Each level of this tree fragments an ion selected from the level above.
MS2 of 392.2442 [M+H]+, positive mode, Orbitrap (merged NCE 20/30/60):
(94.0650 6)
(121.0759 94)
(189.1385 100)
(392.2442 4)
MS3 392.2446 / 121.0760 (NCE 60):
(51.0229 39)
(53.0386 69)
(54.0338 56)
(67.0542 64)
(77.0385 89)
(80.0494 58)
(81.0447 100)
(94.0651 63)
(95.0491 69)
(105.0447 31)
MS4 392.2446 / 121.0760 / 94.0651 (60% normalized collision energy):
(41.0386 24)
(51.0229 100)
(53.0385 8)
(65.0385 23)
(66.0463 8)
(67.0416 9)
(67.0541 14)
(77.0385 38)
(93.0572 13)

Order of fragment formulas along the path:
C23H30N5O+, minus C16H21N3O gives C7H9N2+, minus CHN gives C6H8N+
- Give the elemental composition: C23H29N5O
- Structure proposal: CC(C)(C#N)c1ccc(NC(=O)NC2CCCc3cn(C4CCCC4)nc32)cc1
